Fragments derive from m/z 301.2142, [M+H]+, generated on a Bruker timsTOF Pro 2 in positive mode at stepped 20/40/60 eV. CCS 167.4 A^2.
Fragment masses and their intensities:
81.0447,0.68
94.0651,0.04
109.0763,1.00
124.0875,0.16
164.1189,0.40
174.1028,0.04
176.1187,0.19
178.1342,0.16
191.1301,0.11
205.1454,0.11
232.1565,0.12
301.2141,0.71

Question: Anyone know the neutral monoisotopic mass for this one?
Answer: 300.2062
Question: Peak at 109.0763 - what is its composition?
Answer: C6H9N2+
Question: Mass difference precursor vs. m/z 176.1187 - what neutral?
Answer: C6H11N3
Question: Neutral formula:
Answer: C16H24N6
Question: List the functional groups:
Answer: tertiary amine; aniline nitrogen; pyrrolidine; pyrazole
Question: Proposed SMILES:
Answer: CCn1nccc1CN1CCCC1c1ccc(N(C)C)nn1
